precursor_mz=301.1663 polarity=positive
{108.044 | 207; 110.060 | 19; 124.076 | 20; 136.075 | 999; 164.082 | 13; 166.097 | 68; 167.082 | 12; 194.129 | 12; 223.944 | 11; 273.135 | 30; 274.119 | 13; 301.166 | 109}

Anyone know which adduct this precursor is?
[M+H]+
Monoisotopic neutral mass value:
300.1586
Possible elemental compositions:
C16H20N4O2 (+1.3 ppm), C16H28OS2 (+2.9 ppm), C8H24N6O4S (+3.5 ppm); 13 CHNOPSFCl formulas within 5 ppm
Formula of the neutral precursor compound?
C16H20N4O2
How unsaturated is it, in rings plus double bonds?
9
Suggested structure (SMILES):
n1cccc(CNC(=O)c2n[nH]c3c2CCCC3)c1OCC
Proposed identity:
N-[(2-ETHOXYPYRIDIN-3-YL)METHYL]-4,5,6,7-TETRAHYDRO-1H-INDAZOLE-3-CARBOXAMIDE
Instrument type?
Orbitrap ID-X
Which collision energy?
20% (normalized)
